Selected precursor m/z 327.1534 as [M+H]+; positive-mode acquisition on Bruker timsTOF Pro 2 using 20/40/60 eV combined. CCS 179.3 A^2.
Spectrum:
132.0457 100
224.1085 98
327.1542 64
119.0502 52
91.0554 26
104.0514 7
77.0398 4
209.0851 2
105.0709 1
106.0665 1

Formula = C19H22N2OS
Groups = amide; tertiary amine; thioether; benzene ring
Smiles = Cc1ccc(C(=O)Nc2ccccc2CN2CCSCC2)cc1
